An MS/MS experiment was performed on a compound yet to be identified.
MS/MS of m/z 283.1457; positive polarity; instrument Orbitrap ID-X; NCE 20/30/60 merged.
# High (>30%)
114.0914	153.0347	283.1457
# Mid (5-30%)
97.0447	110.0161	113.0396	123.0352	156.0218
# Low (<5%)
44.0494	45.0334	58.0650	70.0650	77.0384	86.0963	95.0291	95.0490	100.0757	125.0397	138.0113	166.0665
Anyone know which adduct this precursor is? [M+H]+. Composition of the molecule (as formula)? C14H19FN2O3. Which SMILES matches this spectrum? N(CC1CN(C)CCO1)C(=O)c1cc(F)ccc1OC.
